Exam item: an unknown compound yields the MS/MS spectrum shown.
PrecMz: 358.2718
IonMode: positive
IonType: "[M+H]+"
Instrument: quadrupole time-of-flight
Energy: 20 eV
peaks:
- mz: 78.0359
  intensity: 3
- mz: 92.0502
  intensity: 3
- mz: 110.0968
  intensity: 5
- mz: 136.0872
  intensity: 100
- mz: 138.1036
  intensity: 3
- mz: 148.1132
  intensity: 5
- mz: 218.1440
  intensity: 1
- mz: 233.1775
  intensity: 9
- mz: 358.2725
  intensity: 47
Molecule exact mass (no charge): 357.2641. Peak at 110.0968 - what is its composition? C7H12N+. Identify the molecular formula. C19H31N7. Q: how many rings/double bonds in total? 8. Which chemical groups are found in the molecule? tertiary amine; piperidine; imidazole; pyrimidine. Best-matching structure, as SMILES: CN(Cc1cnc(N(C)C)nc1)CC1CCCN(C)C1c1cncn1C.
